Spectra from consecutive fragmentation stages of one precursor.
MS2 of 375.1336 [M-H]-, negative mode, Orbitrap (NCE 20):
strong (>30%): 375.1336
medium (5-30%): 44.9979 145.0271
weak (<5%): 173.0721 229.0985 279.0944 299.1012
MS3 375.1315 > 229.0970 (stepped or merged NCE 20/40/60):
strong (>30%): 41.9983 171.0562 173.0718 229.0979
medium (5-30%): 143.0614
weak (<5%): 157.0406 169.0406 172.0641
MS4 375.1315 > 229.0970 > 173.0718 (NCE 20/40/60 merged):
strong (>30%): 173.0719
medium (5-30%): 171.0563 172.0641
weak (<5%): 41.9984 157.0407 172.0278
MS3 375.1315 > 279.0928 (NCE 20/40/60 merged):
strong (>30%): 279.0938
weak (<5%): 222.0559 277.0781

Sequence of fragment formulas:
C20H18F3N2O2- -(C7H5F3)-> C13H13N2O2- -(C3H4O)-> C10H9N2O-
{"formula": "C20H19F3N2O2", "smiles": "CCC(=O)N1CCCc2ccc(NC(=O)c3ccccc3C(F)(F)F)cc21"}
